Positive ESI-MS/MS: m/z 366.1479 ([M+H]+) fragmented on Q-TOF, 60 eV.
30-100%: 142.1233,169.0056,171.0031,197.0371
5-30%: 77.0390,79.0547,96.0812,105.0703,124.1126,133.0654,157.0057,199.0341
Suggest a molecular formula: C19H24ClNO4
Groups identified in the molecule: amide, benzene ring, piperidine, aryl chloride
Annotation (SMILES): O=C(Cc1cc(Cl)c2c(c1)OCCCO2)N1CCCC2COCCC21
